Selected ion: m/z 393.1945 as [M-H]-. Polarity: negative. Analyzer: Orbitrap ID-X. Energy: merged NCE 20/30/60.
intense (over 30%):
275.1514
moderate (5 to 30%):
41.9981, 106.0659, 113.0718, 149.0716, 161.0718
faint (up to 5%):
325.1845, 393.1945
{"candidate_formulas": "C22H26N4O3 (+3.3 ppm), C14H27F5N4O3 (+3.7 ppm), C14H30N6O5S (+4.9 ppm); 37 CHNOPSFCl formulas within 5 ppm", "formula": "C22H26N4O3", "smiles": "c1ncccc1CNC(=O)CCNC(=O)C1CCCN1C(=O)Cc1ccccc1"}
